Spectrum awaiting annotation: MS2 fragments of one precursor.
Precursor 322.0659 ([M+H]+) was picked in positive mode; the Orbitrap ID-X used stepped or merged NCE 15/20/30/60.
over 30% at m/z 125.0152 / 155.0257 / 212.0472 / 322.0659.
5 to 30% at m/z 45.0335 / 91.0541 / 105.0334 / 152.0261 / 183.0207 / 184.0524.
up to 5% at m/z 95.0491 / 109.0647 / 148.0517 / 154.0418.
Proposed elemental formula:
C16H16ClNO2S
What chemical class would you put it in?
Amino acids, peptides, and analogues
Which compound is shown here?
clopidogrel
Deduced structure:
COC(=O)C(c1ccccc1Cl)N1CCc2sccc2C1
